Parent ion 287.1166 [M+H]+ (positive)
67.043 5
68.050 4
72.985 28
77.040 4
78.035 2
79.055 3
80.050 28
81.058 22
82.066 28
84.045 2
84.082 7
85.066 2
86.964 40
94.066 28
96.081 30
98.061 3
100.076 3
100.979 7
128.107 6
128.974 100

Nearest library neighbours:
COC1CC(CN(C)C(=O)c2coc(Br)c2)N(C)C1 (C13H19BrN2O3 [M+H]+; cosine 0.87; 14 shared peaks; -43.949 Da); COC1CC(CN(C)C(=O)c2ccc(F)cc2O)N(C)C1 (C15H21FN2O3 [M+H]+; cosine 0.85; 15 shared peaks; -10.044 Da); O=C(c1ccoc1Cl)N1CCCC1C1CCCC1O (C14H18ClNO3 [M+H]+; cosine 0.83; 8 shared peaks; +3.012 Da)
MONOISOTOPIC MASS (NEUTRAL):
286.1084
What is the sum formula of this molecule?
C13H19ClN2O3
Which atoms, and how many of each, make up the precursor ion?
C13H20ClN2O3+
Translate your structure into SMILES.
COC1CC(CN(C)C(=O)c2ccoc2Cl)N(C)C1
Instrument:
Bruker timsTOF Pro 2
Which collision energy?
60 eV
CCS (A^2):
159.1
